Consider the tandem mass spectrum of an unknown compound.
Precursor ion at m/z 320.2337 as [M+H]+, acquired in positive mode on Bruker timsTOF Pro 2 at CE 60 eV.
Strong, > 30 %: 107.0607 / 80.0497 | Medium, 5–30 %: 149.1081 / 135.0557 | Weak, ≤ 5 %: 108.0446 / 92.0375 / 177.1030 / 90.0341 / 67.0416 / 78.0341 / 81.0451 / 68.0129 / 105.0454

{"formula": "C18H29N3O2", "smiles": "C1CCC(C)(C)OC1CNC(=O)c1cnn(CCC)c1C1CC1", "name": "5-cyclopropyl-N-[(6,6-dimethyloxan-2-yl)methyl]-1-propyl-1H-pyrazole-4-carboxamide"}
